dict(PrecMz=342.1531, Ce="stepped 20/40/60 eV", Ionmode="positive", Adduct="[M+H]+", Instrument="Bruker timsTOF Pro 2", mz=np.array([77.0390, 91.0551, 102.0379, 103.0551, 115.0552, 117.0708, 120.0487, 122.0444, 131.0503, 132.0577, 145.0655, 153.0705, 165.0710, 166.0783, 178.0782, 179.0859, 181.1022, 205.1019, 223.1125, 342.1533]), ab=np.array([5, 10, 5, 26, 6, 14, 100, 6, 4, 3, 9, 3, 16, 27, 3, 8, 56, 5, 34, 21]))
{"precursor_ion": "C20H24NO2S+", "fragments": "223.1125 C16H15O+, 181.1022 C14H13+, 120.0487 C4H10NOS+, 117.0708 C9H9+, 103.0551 C8H7+", "formula": "C20H23NO2S", "rdbe": "10", "groups": "amide; benzene ring", "smiles": "O=C(CC(Cc1ccccc1)c1ccccc1)N1CCS(=O)CC1"}
